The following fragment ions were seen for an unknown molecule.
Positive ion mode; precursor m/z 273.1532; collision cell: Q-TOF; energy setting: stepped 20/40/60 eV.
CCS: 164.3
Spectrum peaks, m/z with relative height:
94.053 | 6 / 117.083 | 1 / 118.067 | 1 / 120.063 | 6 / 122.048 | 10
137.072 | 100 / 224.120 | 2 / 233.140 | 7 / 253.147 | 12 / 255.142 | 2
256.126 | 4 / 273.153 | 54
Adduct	[M+H]+
Precursor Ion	C12H19F2N4O+
Formula	C12H18F2N4O
Smiles	CC(C)c1cc(C(=O)NC2CNCCC2(F)F)n[nH]1
